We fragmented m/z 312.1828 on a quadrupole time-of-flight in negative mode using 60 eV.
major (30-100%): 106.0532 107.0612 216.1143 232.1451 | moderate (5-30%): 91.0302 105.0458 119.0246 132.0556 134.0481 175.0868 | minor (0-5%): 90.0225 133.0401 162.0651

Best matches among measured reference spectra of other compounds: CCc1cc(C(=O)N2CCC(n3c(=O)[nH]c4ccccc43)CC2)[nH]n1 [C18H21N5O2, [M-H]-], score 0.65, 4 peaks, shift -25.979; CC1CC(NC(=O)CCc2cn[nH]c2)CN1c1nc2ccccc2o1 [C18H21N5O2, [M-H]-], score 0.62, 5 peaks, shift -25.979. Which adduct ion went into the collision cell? [M-H]-. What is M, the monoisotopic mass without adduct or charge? 313.1903. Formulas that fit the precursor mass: C17H23N5O (-0.6 ppm), C16H27NO5 (+3.7 ppm), C14H24FN5O2 (-4.2 ppm); 17 CHNOPSFCl formulas within 10 ppm. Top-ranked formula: C17H23N5O. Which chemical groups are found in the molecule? amide, pyridine, piperidine, imidazole. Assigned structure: CC1CCN(C(=O)c2ccc(N(C)Cc3ncc[nH]3)nc2)CC1.
